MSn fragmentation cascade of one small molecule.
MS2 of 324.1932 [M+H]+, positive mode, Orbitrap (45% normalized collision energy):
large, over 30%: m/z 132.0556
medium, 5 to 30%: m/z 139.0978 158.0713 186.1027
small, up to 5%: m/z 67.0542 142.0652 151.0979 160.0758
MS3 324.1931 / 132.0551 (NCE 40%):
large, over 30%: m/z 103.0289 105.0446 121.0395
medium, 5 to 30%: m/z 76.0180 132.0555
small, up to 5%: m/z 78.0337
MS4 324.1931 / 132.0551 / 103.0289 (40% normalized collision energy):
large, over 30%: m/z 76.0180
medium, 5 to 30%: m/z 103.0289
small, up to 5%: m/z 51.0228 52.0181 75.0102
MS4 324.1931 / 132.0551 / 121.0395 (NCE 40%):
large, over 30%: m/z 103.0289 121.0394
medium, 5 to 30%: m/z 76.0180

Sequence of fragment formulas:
C17H22N7+, minus C10H16N4 gives C7H6N3+, minus CH3N gives C6H3N2+
1. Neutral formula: C17H21N7
2. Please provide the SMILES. CN(C)c1cc(NC2CCN(c3cc(C#N)ccn3)CC2)ncn1
3. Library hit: 2-(4-{[6-(dimethylamino)pyrimidin-4-yl]amino}piperidin-1-yl)pyridine-4-carbonitrile
